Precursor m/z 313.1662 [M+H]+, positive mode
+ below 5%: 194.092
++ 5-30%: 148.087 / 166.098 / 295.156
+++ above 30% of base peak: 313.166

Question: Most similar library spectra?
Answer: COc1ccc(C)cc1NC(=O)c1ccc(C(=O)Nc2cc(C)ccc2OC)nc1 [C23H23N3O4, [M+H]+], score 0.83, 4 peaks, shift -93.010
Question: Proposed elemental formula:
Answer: C17H20N4O2
Question: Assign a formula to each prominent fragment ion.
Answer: 295.156 C17H19N4O+; 148.087 C8H10N3+
Question: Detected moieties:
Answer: amide, benzene ring, pyrrolidine
Question: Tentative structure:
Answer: CCOc1ccc(NC(=O)c2cncc(N3CCCC3)n2)cc1
Question: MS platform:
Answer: Orbitrap ID-X
Question: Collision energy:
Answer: 20% (normalized)
